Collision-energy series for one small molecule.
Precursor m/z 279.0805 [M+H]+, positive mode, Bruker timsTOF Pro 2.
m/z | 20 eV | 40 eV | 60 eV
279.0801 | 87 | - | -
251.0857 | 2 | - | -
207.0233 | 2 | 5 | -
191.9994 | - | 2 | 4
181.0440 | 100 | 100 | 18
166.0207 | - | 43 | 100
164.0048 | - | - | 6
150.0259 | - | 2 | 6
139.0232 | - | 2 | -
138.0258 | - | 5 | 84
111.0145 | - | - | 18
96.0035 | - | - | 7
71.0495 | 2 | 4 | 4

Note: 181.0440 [C8H9N2OS+] is the top peak at low CE, replaced by 166.0207 [C7H6N2OS+] once the energy is high.
Proposed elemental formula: C13H14N2O3S
Tentative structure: COc1ccc2nc(NC(=O)C3CCCO3)sc2c1
